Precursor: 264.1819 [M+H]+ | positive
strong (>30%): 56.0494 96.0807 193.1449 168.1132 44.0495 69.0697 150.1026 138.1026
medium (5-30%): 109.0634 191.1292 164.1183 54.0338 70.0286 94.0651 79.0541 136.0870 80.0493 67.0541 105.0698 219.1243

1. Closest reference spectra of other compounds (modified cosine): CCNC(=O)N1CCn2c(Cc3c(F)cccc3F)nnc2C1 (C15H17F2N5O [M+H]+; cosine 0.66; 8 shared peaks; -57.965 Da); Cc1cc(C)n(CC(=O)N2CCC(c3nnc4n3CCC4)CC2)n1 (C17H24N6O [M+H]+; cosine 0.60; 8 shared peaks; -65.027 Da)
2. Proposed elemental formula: C13H21N5O
3. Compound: 3-cyclopentyl-N-ethyl-5H,6H,7H,8H-[1,2,4]triazolo[4,3-a]pyrazine-7-carboxamide
4. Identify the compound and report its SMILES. CCNC(=O)N1CCn2c(nnc2C2CCCC2)C1
5. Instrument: Orbitrap ID-X
6. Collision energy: NCE 60
